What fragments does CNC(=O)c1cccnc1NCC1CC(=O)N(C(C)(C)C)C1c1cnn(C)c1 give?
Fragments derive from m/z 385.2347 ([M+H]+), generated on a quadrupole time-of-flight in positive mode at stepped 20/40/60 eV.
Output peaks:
78.0347 | 6% <C5H4N+> / 93.0454 | 4% <C5H5N2+> / 95.0610 | 3% <C5H7N2+> / 106.0293 | 18% <C6H4NO+> / 121.0402 | 23% <C6H5N2O+> / 121.0768 | 5% <C7H9N2+> / 123.0559 | 4% <C6H7N2O+> / 133.0402 | 45% <C7H5N2O+> / 133.0767 | 3% <C8H9N2+> / 146.0720 | 8% <C8H8N3+> / 161.0718 | 5% <C9H9N2O+> / 164.0827 | 100% <C8H10N3O+> / 166.0981 | 5% <C8H12N3O+> / 178.0982 | 19% <C9H12N3O+> / 222.1607 | 14% <C12H20N3O+> / 234.1608 | 11% <C13H20N3O+> / 281.1038 | 7% <C15H13N4O2+> / 385.2352 | 17% <C20H29N6O2+>
Collision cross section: 196.6
